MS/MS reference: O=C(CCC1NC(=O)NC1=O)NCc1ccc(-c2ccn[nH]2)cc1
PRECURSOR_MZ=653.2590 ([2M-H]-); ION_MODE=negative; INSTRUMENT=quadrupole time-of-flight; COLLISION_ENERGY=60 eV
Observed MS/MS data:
# short (below 5%)
99.0216, 111.0179, 127.0507, 170.0576
# medium (5-30%)
111.0232, 226.0986
# tall (above 30% of base peak)
255.1258
CCS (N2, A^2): 236.3
